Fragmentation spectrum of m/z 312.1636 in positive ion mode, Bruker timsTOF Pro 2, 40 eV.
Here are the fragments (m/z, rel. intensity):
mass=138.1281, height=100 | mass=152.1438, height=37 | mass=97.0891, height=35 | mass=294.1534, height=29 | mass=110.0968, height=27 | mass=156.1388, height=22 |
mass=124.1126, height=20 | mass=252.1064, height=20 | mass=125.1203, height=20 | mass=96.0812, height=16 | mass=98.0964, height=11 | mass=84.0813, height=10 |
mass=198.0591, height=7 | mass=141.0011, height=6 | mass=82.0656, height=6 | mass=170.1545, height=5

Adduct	[M+H]+
Neutral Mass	311.1555
Precursor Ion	C16H26NO3S+
Fragments	152.1438 C10H18N+, 138.1281 C9H16N+, 97.0891 C6H11N+
Diagnostic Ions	84.0813 = tetrahydropyridinium (piperidine type)
Formula	C16H25NO3S
Rdbe	5
Groups	alcohol, tertiary amine, benzene ring, piperidine
Smiles	S(=O)(=O)(CCN1CCCCC1C(O)CC)c1ccccc1
